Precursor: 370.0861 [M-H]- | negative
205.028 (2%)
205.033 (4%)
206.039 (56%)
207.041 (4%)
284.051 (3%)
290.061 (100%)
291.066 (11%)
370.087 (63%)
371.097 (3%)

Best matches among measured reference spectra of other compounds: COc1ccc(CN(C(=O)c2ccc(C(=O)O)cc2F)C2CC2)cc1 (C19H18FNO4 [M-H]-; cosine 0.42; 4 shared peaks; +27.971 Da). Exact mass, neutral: 371.0940. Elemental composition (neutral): C18H17N3O4S. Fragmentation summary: 290.061 C13H12N3O3S-; 206.039 C9H8N3OS-. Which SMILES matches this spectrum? c1ccc(-c2nnc(SC3CCOC3=O)n2Cc2ccco2)cc1OC. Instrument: Bruker timsTOF Pro 2. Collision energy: 20 eV. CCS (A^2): 179.4.
